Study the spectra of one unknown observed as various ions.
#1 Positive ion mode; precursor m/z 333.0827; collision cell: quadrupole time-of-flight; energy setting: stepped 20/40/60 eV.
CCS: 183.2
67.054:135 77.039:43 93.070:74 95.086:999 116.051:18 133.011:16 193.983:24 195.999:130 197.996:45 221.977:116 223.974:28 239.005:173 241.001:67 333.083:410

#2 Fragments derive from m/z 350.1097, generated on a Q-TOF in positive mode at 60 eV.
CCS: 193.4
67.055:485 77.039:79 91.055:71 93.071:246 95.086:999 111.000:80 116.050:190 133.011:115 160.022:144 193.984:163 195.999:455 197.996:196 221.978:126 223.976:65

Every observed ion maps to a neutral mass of 349.1020 from 333.0827 as [M+H-NH3]+; 349.1024 from 350.1097 as [M+H]+.
formula: C17H20ClN3OS
fragments: from the [M+H]+ precursor, 195.999 C9H7ClNS+, 193.984 C9H5ClNS+, 95.086 C7H11+, 93.071 C7H9+, 67.055 C5H7+
name: N-(4-amino-4-methylcyclohexyl)-3-(4-chlorophenyl)-1,2-thiazole-5-carboxamide
smiles: CC1(N)CCC(NC(=O)c2cc(-c3ccc(Cl)cc3)ns2)CC1
